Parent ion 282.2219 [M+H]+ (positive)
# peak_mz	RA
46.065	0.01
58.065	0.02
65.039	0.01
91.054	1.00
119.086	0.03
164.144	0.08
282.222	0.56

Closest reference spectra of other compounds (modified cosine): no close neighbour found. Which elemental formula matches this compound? C20H27N. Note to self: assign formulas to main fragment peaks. 164.144 C11H18N+, 91.054 C7H7+. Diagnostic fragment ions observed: 91.054 = benzyl/tropylium. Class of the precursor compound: Benzene and substituted derivatives / Phenylpropylamines. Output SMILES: CCN(CCCc1ccccc1)CCCc1ccccc1. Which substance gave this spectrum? Alverine. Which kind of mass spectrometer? Orbitrap ID-X. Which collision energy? stepped or merged NCE 20/45/60.
